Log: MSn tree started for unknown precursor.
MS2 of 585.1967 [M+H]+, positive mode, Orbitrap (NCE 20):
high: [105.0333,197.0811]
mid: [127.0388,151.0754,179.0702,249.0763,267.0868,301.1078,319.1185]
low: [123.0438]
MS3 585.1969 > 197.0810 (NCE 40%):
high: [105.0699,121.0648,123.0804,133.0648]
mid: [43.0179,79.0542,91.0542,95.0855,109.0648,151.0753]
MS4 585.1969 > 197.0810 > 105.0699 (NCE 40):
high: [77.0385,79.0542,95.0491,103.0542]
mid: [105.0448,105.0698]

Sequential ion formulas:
C30H33O12+ -(C20H20O8)-> C10H13O4+ -(C2H4O4)-> C8H9+
1. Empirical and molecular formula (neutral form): C30H32O12
2. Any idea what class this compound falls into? Lipids and lipid-like molecules > Prenol lipids > Terpene glycosides
3. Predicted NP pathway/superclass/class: Terpenoids > Monoterpenoids
4. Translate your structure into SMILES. CC12CC3(O)OC(O1)C1(COC(=O)c4ccccc4)C3CC21OC1OC(COC(=O)c2ccccc2)C(O)C(O)C1O
5. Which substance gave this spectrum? Benzoylpaeoniflorin
6. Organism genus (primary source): Paeonia
